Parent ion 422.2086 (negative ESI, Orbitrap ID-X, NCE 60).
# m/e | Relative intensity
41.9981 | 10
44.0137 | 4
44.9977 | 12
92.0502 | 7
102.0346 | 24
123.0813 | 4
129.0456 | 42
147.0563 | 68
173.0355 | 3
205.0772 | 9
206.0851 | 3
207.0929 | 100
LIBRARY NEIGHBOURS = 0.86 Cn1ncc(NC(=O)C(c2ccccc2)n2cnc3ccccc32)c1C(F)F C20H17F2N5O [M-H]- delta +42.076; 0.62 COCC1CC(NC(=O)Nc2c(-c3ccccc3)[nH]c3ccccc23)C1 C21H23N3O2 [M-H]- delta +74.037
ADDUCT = [M+HCOO]-
FORMULA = C23H27N3O2
FRAGMENTS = 207.0929 C14H11N2-, 205.0772 C14H9N2-, 129.0456 C8H5N2-, 123.0813 C8H11O-, 102.0346 C7H4N-, 92.0502 C6H6N-, 44.0137 CH2NO-, 41.9981 CNO-
RDBE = 12
GROUPS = amide; alcohol; benzene ring; imidazole
SMILES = N(C(=O)C(c1ccccc1)n1cnc2ccccc21)C1CCCCCC1CO
